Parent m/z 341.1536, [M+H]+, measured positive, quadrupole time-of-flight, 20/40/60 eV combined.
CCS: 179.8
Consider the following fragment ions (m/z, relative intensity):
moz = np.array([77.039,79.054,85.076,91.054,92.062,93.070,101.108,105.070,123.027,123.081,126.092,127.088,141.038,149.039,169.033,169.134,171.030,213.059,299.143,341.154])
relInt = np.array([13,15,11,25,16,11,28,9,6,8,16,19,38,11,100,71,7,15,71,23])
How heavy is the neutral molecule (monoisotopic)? 340.1457. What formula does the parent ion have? C16H25N2O4S+. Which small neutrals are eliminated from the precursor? C2H2O (ketene) to 299.143. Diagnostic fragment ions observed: 77.039 = phenyl. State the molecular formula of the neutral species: C16H24N2O4S. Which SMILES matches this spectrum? CCOc1cc(C)c(C)cc1S(=O)(=O)N1CCN(C(C)=O)CC1.
